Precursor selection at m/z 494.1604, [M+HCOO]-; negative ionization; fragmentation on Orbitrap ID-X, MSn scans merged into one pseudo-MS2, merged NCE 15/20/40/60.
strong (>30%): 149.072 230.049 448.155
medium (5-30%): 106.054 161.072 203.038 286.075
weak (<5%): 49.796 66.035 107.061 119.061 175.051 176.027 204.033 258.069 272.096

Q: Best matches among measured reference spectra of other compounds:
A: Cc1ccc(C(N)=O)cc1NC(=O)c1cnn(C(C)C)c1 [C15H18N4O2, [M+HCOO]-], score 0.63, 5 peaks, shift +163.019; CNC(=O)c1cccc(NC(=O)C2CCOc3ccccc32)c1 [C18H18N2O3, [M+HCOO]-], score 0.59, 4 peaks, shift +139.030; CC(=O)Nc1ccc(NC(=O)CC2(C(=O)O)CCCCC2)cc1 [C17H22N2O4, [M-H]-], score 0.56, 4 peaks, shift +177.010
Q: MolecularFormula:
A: C24H24ClN5O2
Q: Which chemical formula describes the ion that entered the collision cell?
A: C25H25ClN5O4-
Q: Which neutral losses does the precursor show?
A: CH2O2 (formic acid from the adduct) to 448.155
Q: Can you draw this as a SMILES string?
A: N(C(=O)C1CCCN(c2ccc(-c3ccc(Cl)cc3)nn2)C1)c1ccc(NC(C)=O)cc1
